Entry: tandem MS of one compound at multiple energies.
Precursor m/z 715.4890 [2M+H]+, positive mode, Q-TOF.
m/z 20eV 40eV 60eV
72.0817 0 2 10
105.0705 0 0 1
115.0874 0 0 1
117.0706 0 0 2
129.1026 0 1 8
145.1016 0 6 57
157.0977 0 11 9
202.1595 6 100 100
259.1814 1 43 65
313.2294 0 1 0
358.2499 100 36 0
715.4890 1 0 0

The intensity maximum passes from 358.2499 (C21H32N3O2+) at low energy to 202.1595 (C14H20N+) at high energy.
Fragments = 358.2499 C21H32N3O2+, 259.1814 C16H23N2O+, 202.1595 C14H20N+, 157.0977 C7H13N2O2+, 145.1016 C11H13+
Formula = C21H31N3O2
Smiles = C(=O)(NCC(=O)N(C1CC1)C1CC(c2ccccc2C)C1)C(N)C(C)C
